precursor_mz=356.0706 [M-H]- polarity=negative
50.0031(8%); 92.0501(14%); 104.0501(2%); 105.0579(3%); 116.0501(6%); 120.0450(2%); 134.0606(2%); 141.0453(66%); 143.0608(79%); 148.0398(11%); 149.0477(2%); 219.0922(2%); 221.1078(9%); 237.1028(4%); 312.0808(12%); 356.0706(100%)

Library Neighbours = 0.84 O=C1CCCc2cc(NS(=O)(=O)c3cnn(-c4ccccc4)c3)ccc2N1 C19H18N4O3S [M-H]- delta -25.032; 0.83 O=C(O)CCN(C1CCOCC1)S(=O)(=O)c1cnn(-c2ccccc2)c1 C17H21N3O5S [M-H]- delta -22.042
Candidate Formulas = C17H15N3O4S (-1.3 ppm), C12H18F2NO7P (-2.9 ppm), C10H12FN9O3S (+3.1 ppm), C25H11NO2 (-3.1 ppm); 59 CHNOPSFCl formulas within 5 ppm
Formula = C17H15N3O4S
Fragments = 143.0608 C9H7N2-, 141.0453 C9H5N2-, 92.0501 C6H6N-
Groups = carboxylic acid, aniline nitrogen, sulfonamide, benzene ring, pyrazole
Smiles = Cc1cc(NS(=O)(=O)c2cnn(-c3ccccc3)c2)cc(C(=O)O)c1
Instrument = Orbitrap ID-X
Collision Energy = merged NCE 20/30/60
